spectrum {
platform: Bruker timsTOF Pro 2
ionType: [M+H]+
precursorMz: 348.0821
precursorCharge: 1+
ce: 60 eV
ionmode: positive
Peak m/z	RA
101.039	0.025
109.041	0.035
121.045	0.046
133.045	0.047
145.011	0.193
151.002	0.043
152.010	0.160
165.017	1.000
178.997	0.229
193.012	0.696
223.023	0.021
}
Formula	C16H14FN3O3S
Smiles	COC(=O)c1sc2cccc(F)c2c1CNC(=O)c1nccn1C
